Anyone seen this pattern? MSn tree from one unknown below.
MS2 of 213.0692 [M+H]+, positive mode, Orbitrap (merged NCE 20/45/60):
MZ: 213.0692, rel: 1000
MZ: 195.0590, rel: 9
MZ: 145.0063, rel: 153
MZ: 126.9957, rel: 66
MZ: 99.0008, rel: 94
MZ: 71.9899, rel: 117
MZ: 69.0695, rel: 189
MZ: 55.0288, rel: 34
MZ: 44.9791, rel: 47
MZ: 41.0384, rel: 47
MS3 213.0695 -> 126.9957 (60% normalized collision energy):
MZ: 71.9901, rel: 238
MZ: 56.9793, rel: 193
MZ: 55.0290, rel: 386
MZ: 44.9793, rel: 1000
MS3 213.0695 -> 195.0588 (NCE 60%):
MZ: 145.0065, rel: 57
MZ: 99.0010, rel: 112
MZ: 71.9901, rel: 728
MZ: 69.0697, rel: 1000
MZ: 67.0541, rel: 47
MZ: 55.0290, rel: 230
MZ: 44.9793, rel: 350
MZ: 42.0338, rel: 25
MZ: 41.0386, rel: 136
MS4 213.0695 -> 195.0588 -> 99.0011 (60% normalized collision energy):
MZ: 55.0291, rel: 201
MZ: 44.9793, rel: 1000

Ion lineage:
C9H13N2O2S+ -(C5H10O)-> C4H3N2OS+
C9H13N2O2S+ -(H2O)-> C9H11N2OS+ -(C6H8O)-> C3H3N2S+
Which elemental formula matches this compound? C9H12N2O2S
Predicted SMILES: O=C(O)c1csc(NC2CCCC2)n1
